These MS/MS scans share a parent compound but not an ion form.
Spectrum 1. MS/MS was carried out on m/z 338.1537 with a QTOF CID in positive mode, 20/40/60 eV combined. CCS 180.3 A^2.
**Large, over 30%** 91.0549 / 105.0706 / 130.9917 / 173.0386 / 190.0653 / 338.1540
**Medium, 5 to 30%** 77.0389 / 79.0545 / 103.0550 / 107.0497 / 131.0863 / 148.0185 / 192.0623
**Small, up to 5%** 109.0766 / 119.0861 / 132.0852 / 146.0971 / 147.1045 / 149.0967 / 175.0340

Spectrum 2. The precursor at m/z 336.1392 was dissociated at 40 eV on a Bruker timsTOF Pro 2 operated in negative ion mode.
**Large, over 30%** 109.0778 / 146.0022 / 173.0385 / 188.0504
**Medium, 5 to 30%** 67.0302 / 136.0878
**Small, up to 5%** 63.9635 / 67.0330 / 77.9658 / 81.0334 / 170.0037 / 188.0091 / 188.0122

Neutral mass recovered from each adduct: 337.1464 from 338.1537 as [M+H]+, 337.1465 from 336.1392 as [M-H]-.
FORMULA: C16H23N3O3S
FRAGMENTS: from the [M+H]+ precursor, 131.0863 C10H11+, 130.9917 C3H3N2O2S+, 105.0706 C8H9+, 91.0549 C7H7+, 79.0545 C6H7+
SMILES: CC(c1ccccc1)C(CO)NS(=O)(=O)c1cn(C(C)C)cn1
